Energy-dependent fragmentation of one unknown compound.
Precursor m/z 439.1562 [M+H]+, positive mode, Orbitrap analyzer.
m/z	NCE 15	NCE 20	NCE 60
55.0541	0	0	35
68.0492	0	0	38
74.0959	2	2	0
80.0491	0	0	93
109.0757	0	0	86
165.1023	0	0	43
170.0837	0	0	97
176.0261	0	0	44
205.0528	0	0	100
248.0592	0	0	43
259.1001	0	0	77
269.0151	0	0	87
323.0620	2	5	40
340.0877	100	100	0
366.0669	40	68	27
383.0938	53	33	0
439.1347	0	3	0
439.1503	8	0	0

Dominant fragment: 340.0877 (C15H19ClN3O2S+) at low energy, 205.0528 (C11H10ClN2+) at high energy.
What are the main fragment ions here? 383.0938 C16H20ClN4O3S+; 366.0669 C16H17ClN3O3S+; 340.0877 C15H19ClN3O2S+; 323.0620 C15H16ClN2O2S+; 259.1001 C15H16ClN2+; 205.0528 C11H10ClN2+; 176.0261 C10H7ClN+; 165.1023 C9H13N2O+
Neutral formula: C20H27ClN4O3S
SMILES: CC1=C(c2ccc(Cl)cc2)S(=O)(=O)N=C1N1CCC(NC(=O)NC(C)(C)C)CC1
Library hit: 1-{1-[5-(4-CHLOROPHENYL)-4-METHYL-1,1-DIOXIDO-3-ISOTHIAZOLYL]-4-PIPERIDINYL}-3-(2-METHYL-2-PROPANYL)UREA
